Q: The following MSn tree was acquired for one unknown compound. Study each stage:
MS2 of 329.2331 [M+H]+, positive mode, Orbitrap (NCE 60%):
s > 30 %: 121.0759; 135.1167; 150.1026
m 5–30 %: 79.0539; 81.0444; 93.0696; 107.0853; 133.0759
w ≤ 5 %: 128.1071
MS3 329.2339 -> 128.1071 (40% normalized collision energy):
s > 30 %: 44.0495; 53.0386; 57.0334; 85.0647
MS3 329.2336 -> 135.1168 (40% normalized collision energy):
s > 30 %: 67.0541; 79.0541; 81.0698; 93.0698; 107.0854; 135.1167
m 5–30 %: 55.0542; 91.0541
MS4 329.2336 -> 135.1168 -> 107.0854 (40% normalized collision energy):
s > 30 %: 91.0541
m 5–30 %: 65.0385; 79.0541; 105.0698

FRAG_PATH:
C19H29N4O+ -(C9H14N4O)-> C10H15+ -(C2H4)-> C8H11+
Q: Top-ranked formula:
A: C19H28N4O
Q: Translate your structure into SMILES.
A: O=C(CN1CCCC1c1ccn[nH]1)NC1C2CC3CC(C2)CC1C3
